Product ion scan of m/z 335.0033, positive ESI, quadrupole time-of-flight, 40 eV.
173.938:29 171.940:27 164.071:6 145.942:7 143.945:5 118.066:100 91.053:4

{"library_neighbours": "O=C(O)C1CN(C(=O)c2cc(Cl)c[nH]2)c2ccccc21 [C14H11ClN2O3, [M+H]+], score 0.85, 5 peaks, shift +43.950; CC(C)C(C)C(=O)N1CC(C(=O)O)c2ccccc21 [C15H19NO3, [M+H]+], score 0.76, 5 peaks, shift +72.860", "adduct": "[M+H]+", "formula": "C14H11BrN2O3", "diagnostic_ions": "91.053 = benzyl/tropylium", "groups": "carboxylic acid, amide, benzene ring, aryl bromide", "smiles": "O=C(O)C1CN(C(=O)c2cc(Br)c[nH]2)c2ccccc21"}
